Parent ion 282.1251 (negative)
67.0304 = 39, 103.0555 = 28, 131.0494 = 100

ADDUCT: [M-H]-
FORMULA: C16H17N3O2
SMILES: Cc1c(C(=O)NC(C)Cn2ccnc2)oc2ccccc12
INSTRUMENT: Bruker timsTOF Pro 2
COLLISION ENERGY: 40 eV
CCS: 171.5
